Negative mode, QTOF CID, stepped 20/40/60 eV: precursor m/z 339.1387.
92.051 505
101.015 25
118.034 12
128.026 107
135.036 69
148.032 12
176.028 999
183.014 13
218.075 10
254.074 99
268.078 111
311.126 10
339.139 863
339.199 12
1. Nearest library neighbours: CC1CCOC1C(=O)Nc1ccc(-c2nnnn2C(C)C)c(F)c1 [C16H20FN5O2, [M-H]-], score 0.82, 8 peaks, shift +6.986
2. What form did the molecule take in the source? [M-H]-
3. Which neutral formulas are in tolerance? C17H17FN6O (+3.5 ppm), C18H26Cl2N2 (-3.9 ppm), C17H25FN2S2 (+4.9 ppm), C12H17F5N6 (+7.3 ppm); 58 CHNOPSFCl formulas within 10 ppm
4. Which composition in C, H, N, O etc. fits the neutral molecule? C17H17FN6O
5. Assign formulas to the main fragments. 92.051 C6H6N-
6. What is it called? N-{3-fluoro-4-[1-(propan-2-yl)-1H-1,2,3,4-tetrazol-5-yl]phenyl}-2-(pyridin-3-yl)acetamide
7. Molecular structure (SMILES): CC(C)n1nnnc1-c1ccc(NC(=O)Cc2cccnc2)cc1F
